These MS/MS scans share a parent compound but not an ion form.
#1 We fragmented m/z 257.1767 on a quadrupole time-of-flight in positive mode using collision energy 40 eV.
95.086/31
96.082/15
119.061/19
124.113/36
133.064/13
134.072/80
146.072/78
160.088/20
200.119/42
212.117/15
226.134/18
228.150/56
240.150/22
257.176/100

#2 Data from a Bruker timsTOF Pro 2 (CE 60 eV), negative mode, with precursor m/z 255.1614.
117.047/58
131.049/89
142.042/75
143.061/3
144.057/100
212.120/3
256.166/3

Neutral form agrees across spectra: 256.1694 from 257.1767 as [M+H]+; 256.1687 from 255.1614 as [M-H]-.
Which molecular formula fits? C15H20N4. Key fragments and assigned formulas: from the [M+H]+ precursor, 228.150 C14H18N3+; 200.119 C12H14N3+; 146.072 C8H8N3+; 134.072 C7H8N3+; 124.113 C8H14N+. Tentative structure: C12(CCCN(c3nc4ccccc4[nH]3)C1)CCNC2.
